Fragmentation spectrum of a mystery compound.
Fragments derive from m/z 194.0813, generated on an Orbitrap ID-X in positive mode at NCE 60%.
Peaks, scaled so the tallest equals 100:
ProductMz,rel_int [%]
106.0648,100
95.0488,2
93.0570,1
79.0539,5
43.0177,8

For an [M+H]+ ion, the uncharged species has mass 194.0813 - 1.0073 = 193.0740 Da.
Even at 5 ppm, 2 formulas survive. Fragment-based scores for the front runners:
C10H11NO3 +0.7 ppm, 100%
C8H13F2NS +1.8 ppm, 6%
The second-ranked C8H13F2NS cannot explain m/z 43.0177, whereas C10H11NO3 assigns it as C2H3O+.
Consensus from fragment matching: C10H11NO3 (+0.7 ppm error, RDBE 6).
Fragment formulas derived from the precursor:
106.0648 C7H8N+, loss of C3H4O3
79.0539 C6H7+, loss of C4H5NO3
43.0177 C2H3O+, loss of C8H9NO2
The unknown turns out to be actarit; its formula is C10H11NO3 and its SMILES is c1cc(CC(=O)O)ccc1NC(C)=O.
